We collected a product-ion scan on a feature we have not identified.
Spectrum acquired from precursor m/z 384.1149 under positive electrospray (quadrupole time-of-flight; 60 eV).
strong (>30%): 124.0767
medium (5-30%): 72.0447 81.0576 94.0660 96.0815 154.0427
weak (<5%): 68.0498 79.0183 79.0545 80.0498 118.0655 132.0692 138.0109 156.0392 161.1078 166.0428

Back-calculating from [M+H]+, 384.1149 - 1.0073 yields a neutral mass of 383.1076 Da.
Of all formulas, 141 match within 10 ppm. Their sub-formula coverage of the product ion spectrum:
C16H14FN9S -0.2 ppm, 100%
C14H17N5O8 -0.2 ppm, 100%
C10H13F4N9O3 -0.3 ppm, 100%
C17H22ClN3O3S +1.5 ppm, 100%
Tie-break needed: C17H22ClN3O3S = C14H17N5O8 on fragment coverage. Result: C17H22ClN3O3S (+1.5 ppm, RDBE 8).
So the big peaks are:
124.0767 C7H10NO+, loss of C10H13ClN2O2S
96.0815 C6H10N+, loss of C11H13ClN2O3S
94.0660 C6H8N+, loss of C11H15ClN2O3S
81.0576 C5H7N+, loss of C12H16ClN2O3S
80.0498 C5H6N+, loss of C12H17ClN2O3S
It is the C17H22ClN3O3S compound drawn as CN(C)S(=O)(=O)c1ccc(CN2CCN(c3ccccc3Cl)CC2)o1.
